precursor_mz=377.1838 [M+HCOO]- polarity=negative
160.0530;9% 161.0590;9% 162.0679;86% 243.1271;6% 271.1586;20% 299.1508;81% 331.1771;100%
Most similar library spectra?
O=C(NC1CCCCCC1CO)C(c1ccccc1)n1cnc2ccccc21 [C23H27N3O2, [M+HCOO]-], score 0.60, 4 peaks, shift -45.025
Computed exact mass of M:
332.1848
Top-ranked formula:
C17H24N4O3
Which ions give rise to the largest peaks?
331.1771 C17H23N4O3-; 299.1508 C16H19N4O2-; 271.1586 C15H19N4O-; 243.1271 C13H15N4O-; 162.0679 C8H8N3O-; 160.0530 C8H6N3O-
What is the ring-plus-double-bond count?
8
Which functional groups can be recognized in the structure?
methoxy, urea, pyridine
Structure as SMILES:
CCc1noc(CC)c1CNC(=O)NCc1ccc(C)nc1OC
Instrument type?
Bruker timsTOF Pro 2
Collision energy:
20 eV
Collision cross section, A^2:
196.2
